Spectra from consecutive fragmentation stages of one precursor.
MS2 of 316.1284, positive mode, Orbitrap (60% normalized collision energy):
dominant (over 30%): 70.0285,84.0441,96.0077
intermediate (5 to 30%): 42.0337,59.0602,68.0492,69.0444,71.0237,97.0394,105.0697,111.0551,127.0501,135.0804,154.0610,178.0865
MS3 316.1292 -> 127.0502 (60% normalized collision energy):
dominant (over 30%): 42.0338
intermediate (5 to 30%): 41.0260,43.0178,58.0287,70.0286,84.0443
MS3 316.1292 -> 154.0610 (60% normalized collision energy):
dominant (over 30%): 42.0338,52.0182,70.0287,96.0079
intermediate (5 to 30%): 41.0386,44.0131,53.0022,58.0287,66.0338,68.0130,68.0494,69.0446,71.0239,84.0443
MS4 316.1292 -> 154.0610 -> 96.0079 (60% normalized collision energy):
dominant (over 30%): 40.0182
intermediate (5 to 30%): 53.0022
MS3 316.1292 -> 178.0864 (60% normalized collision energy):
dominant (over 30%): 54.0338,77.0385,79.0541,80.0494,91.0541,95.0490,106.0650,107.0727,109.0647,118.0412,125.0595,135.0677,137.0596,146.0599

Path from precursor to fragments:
C16H18N3O4+ -(C10H10O2)-> C6H8N3O2+ -(C2H6N2)-> C4H2NO2+
C16H18N3O4+ -(C6H6N2O2)-> C10H12NO2+
Which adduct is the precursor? [M+H]+. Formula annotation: C16H17N3O4. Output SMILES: COc1ccc2c(c1)C(NC(=O)c1cnc(OC)nc1)CCO2.
